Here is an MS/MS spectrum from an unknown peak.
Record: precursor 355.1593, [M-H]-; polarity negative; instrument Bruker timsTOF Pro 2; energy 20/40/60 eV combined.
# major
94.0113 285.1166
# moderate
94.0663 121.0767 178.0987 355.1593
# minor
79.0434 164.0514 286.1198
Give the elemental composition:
C16H22F2N4O3
Groups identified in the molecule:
amide; alcohol; pyrrolidine; pyrazole
Structure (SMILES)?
C1C(c2cnn(C)c2)C(C(=O)NC)CN1C(=O)C(F)(F)C1(O)CCC1
